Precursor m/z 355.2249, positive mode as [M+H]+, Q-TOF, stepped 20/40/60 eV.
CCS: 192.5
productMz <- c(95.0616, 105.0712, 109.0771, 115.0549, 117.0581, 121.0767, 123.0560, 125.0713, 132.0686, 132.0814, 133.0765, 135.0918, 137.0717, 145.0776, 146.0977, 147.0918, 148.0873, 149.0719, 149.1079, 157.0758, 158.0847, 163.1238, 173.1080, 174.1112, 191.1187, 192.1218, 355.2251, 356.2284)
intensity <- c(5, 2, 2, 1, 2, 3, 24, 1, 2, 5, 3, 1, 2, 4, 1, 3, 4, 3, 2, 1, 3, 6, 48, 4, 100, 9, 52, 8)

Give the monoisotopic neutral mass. 354.2168
Best-matching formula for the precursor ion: C19H27N6O+
Lost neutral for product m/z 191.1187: C8H12N4
Assigned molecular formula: C19H26N6O
Hydrogen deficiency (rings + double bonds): 10
Annotation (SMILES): Cn1cc(C(=O)N2CCCC2c2ccc(N)nn2)c(C2CCCCC2)n1
